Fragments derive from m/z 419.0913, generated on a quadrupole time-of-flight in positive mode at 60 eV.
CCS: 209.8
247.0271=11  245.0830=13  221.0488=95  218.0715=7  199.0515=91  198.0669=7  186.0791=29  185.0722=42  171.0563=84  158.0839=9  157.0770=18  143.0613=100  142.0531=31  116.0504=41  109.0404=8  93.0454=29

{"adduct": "[M+H]+", "candidate_formulas": "C12H15F5N6O3S (-1.5 ppm), C22H15ClN4O3 (+1.8 ppm), C14H19ClF4N4O2S (-3.1 ppm), C20H19O8P (+5.4 ppm), C13H24Cl2F4N2O2S (-7.5 ppm); 269 CHNOPSFCl formulas within 10 ppm", "formula": "C22H15ClN4O3", "fragments": "221.0488 C11H10ClN2O+; 142.0531 C9H6N2+; 93.0454 C5H5N2+", "smiles": "O=C(Nc1ccc(Oc2ccc(Cl)cc2)nc1)c1ccc(-c2ccncc2)[nH]c1=O"}
